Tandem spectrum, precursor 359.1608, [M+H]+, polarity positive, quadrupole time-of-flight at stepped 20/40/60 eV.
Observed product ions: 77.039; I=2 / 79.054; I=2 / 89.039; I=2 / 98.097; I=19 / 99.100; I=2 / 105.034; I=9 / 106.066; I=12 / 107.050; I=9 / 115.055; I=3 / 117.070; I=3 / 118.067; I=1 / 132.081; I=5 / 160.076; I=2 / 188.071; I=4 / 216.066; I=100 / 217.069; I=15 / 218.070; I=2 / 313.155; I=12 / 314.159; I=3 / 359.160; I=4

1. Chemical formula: C19H22N2O5
2. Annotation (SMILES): C(=O)(NC1(C(=O)O)CCCCC1)c1ccc(CN2C(=O)CCC2=O)cc1
